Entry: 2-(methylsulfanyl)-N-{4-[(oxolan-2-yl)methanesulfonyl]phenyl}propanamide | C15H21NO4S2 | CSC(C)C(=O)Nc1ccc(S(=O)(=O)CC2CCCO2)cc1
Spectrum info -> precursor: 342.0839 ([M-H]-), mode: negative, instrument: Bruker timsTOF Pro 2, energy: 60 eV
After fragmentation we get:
<mz>91.043 107.038 118.030 134.024 145.054 147.070 155.005 240.071</mz>
<intensity>100 97 10 3 16 2 39 2</intensity>
